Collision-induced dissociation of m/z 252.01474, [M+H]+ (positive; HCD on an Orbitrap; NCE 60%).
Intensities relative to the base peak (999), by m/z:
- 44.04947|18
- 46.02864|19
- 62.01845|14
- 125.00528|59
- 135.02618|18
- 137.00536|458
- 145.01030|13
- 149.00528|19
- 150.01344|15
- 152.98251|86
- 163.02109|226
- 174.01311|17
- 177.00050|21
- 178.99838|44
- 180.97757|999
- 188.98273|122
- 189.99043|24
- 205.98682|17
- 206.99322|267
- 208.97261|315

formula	C11H9NO2S2
smiles	O=C1NCCSc2c1sc1ccc(O)cc21
name	kb NB 142-70
